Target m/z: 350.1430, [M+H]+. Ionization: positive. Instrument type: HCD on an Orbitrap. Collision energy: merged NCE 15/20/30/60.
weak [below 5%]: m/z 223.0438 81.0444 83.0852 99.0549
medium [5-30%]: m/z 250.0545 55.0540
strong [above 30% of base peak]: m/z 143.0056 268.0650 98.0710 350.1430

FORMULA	C18H21ClFN3O
GROUPS	amide; benzene ring; pyrazole; aryl fluoride; aryl chloride
SMILES	Cc1cc(NC(=O)Cc2ccc(F)c(Cl)c2)n(C2CCCCC2)n1
